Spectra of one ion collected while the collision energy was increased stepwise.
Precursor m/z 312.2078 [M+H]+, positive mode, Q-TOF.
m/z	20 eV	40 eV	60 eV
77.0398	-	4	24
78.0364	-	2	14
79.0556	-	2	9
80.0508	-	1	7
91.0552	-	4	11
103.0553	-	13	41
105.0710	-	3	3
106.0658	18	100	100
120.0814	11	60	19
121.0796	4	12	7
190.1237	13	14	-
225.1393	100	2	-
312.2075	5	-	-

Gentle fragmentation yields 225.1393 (C15H17N2+) as the main ion, while stronger fragmentation makes 106.0658 (C7H8N+) the main ion.
Neutral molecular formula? C19H25N3O
Identify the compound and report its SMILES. c1cnccc1C(C)NCC(c1ccccc1)N1CCOCC1
Q: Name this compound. [2-(morpholin-4-yl)-2-phenylethyl][1-(pyridin-4-yl)ethyl]amine
